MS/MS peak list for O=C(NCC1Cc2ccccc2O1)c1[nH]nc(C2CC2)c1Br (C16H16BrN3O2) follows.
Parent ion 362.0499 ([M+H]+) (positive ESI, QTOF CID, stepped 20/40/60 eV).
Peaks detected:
{212.9664 : 100 [C7H6BrN2O+], 362.0504 : 52 [C16H17BrN3O2+], 133.0654 : 28 [C9H9O+], 78.0470 : 18 [C6H6+], 229.9931 : 16 [C7H9BrN3O+], 105.0704 : 12 [C8H9+], 105.0338 : 8 [C7H5O+], 77.0392 : 8 [C6H5+], 107.0496 : 5 [C7H7O+], 241.9935 : 5 [C8H9BrN3O+], 225.9980 : 4 [C8H9BrN3+], 103.0546 : 2 [C8H7+], 156.9296 : 2, 105.0456 : 2 [C6H5N2+]}
